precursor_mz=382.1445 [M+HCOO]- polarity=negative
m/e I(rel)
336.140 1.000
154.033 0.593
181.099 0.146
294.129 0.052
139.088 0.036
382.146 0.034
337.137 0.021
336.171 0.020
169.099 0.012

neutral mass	337.1460
candidate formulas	C16H23N3O3S (+0.8 ppm), C14H25F2N3S2 (+1.5 ppm), C11H18F3N7O2 (-3.3 ppm), C16H26ClF2NS (+6.1 ppm), C11H21ClFN7O2 (+10.0 ppm); 48 CHNOPSFCl formulas within 10 ppm
formula	C16H23N3O3S
fragments	336.140 C16H22N3O3S-; 181.099 C9H13N2O2-; 154.033 C7H8NOS-
neutral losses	CH2O2 (formic acid from the adduct) to 336.140
rdbe	7
groups	amide; piperazine; thiophene
smiles	c1cscc1CCC(=O)NCCC(=O)N1CCN(C(C)=O)CC1
instrument	Bruker timsTOF Pro 2
collision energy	20 eV
ccs	191.7
